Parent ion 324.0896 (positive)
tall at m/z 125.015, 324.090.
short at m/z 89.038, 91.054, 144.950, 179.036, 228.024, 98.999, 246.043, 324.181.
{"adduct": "[M+H]+", "neutral_mass": "323.0825", "candidate_formulas": "C18H14ClN3O (-0.7 ppm), C9H18N5O4PS (+1.9 ppm), C9H20Cl2FN3O4 (+2.6 ppm), C15H15ClFN3O2 (-4.2 ppm); 31 CHNOPSFCl formulas within 5 ppm", "formula": "C18H14ClN3O", "precursor_ion": "C18H15ClN3O+", "fragments": "125.015 C7H6Cl+", "diagnostic_ions": "125.015 = chlorobenzyl, 91.054 = benzyl/tropylium", "groups": "nitrile, benzene ring, aryl chloride", "name": "2-benzyl-5-[(2-chlorobenzyl)amino]-1,3-oxazole-4-carbonitrile", "smiles": "Clc1ccccc1CNc1oc(Cc2ccccc2)nc1C#N", "instrument": "Orbitrap ID-X", "collision_energy": "NCE 20/30/60 merged"}
